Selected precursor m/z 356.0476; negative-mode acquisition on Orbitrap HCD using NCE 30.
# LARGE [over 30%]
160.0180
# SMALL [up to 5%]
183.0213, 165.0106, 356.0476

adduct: [M-H]-
formula: C14H16ClN3O4S
precursor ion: C14H15ClN3O4S-
fragments: 160.0180 C4H6N3O2S-
smiles: c1cccc(Cl)c1CC(CNS(=O)(=O)c1cn(C)cn1)C(=O)O
